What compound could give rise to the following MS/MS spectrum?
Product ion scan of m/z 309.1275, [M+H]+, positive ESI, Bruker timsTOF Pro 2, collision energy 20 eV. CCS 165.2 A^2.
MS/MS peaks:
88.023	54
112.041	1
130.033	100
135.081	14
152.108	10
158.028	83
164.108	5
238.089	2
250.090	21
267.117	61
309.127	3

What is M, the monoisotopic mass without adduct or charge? 308.1195
Formula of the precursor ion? C15H21N2O3S+
Key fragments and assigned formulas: 267.117 C13H19N2O2S+; 250.090 C13H16NO2S+; 164.108 C10H14NO+; 158.028 C6H8NO2S+; 152.108 C9H14NO+; 135.081 C9H11O+; 130.033 C5H8NOS+; 88.023 C3H6NS+
Suggest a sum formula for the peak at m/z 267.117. C13H19N2O2S+
Which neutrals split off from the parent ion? C2H2O (ketene) to 267.117
Q: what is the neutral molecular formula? C15H20N2O3S
IHD? 7
Which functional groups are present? amide, methoxy, thioether, benzene ring
Assigned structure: c1cc(CCNC(=O)C2CSCN2C(C)=O)ccc1OC
